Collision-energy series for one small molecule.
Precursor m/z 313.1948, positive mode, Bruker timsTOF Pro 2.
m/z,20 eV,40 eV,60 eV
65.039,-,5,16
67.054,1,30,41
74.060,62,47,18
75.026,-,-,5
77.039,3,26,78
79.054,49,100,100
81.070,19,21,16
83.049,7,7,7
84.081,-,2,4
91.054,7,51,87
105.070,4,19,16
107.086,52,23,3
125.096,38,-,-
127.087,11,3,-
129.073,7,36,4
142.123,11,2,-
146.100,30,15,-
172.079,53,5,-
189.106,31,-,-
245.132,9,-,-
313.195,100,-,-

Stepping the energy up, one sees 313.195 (C16H29N2O2S+) lose its lead to 79.054 (C6H7+).
1. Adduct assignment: [M+H]+
2. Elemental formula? C16H28N2O2S
3. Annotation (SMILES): C(C)SC1CCC(NC(=O)NC2CCOC(C3CC3)C2)C1
